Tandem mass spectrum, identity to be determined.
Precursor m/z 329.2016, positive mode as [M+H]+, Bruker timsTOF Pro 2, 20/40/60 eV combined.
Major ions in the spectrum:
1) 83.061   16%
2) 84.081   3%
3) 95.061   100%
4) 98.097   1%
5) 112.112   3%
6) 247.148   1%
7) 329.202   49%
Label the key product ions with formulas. 112.112 C7H14N+; 95.061 C5H7N2+; 83.061 C4H7N2+. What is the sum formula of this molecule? C15H28N4O2S. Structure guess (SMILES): CCC1CN(S(=O)(=O)C(C)C)CCC1NCc1nccn1C.
